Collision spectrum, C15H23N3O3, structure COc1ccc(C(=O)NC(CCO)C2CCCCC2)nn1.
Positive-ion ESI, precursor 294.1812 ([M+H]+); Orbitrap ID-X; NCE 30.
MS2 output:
154.061  100 "C6H8N3O2+"
81.070  55 "C6H9+"
155.045  40
67.054  16 "C5H7+"
123.117  15 "C9H15+"
95.085  13 "C7H11+"
136.051  5 "C6H6N3O+"
276.172  5 "C15H22N3O2+"
140.143  4 "C9H18N+"
